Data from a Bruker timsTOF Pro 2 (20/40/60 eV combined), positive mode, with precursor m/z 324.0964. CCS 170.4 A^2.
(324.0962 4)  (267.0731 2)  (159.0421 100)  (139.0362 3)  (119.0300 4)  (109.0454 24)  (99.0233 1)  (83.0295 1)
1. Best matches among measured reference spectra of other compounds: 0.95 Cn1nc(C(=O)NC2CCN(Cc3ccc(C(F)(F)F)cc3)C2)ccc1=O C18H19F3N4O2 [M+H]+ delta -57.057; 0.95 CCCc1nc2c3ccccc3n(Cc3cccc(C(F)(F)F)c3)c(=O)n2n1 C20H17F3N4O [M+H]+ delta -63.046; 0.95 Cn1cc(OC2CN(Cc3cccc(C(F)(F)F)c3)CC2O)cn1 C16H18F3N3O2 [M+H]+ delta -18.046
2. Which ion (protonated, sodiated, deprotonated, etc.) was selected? [M+H-H2O]+
3. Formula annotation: C15H14F3N3O3
4. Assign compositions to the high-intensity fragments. 159.0421 C8H6F3+; 109.0454 C7H6F+
5. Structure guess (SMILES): n1cc(C(=O)O)c(C(=O)N(C)Cc2cccc(C(F)(F)F)c2)n1C
